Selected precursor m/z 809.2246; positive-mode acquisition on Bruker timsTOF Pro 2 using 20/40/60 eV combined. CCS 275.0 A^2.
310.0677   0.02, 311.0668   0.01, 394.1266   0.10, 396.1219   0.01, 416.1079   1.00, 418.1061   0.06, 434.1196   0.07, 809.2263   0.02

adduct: [2M+Na]+
neutral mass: 393.1181
formula: C18H23N3O3S2
rdbe: 9
groups: amide, sulfonamide, benzene ring, pyrrolidine, thiazole
smiles: CCCCC(=O)Nc1nc(-c2ccc(S(=O)(=O)N3CCCC3)cc2)cs1
